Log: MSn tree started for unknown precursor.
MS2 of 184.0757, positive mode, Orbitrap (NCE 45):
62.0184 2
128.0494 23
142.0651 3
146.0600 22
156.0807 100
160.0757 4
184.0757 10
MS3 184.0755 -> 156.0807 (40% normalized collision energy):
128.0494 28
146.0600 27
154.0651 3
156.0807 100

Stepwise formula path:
C12H10NO+ -(CO)-> C11H10N+
Ionization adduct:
[M+H-H2O]+
Provide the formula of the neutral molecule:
C12H11NO2
Annotation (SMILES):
O=C(O)CCc1ccc2ccccc2n1
Putative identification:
2-quinolinepropanoic acid
